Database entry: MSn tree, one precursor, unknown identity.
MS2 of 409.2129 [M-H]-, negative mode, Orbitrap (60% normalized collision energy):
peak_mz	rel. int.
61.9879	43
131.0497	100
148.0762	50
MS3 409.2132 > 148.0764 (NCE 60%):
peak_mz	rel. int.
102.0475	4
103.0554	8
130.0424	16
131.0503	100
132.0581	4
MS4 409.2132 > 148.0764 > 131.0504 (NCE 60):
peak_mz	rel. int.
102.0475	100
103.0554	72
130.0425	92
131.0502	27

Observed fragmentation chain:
C24H29N2O4- -(C15H19NO3)-> C9H10NO- -(H3N)-> C9H7O-
- Elemental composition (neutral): C24H30N2O4
- Annotated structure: CCOc1ccc(C2(CNC(=O)NC3CCc4c(O)cccc43)CCOCC2)cc1
